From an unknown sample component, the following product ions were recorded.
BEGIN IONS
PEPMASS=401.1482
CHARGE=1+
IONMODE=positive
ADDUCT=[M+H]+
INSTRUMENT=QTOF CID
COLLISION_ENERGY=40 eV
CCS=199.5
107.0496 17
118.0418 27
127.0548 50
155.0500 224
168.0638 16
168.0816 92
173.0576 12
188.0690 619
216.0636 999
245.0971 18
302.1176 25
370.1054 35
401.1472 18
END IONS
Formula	C22H19F3N2O2
Smiles	CN(Cc1ccc(C(=O)NCC(F)(F)F)cc1)C(=O)c1ccc2ccccc2c1
